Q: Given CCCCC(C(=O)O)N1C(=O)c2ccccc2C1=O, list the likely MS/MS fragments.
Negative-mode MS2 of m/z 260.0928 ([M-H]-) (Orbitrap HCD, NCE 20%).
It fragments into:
intense (>30%): m/z 159.0318 [C9H5NO2-]
moderate (5-30%): m/z 146.0242 [C8H4NO2-], 216.1023 [C13H14NO2-]
faint (<5%): m/z 160.0397 [C9H6NO2-], 188.1073 [C12H14NO-]
